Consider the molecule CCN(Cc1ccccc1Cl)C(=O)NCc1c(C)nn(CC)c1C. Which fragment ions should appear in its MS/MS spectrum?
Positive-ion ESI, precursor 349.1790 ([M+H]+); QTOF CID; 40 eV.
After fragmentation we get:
strong (>30%): 137.1083 [C8H13N2+] 180.1138 [C9H14N3O+]
medium (5-30%): 109.0770 [C6H9N2+] 125.0163 [C7H6Cl+] 125.1085 [C7H13N2+] 152.0827 [C7H10N3O+]
weak (<5%): 97.0770 [C5H9N2+] 123.0926 [C7H11N2+]
